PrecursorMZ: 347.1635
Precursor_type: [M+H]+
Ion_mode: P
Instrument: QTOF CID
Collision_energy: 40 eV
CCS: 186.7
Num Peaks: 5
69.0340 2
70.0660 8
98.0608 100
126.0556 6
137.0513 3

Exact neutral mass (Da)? 346.1554. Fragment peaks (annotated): 126.0556 C6H8NO2+; 98.0608 C5H8NO+; 70.0660 C4H8N+. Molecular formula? C16H19FN6O2. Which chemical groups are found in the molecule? amide, lactam, benzene ring, aryl fluoride. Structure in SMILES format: CC(C)n1nnnc1-c1ccc(NC(=O)CN2CCCC2=O)cc1F. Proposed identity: N-{3-fluoro-4-[1-(propan-2-yl)-1H-1,2,3,4-tetrazol-5-yl]phenyl}-2-(2-oxopyrrolidin-1-yl)acetamide.
